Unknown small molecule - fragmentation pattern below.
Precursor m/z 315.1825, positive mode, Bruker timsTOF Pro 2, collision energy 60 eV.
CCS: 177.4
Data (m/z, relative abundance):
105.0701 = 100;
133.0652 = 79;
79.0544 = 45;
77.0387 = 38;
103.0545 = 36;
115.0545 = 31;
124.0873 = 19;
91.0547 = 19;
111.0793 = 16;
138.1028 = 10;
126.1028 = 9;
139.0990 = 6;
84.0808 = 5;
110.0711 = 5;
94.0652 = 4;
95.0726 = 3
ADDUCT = [M+H]+
FORMULA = C17H22N4O2
SMILES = CC(C)c1nnc(CNC(=O)C2OCCc3ccccc32)n1C
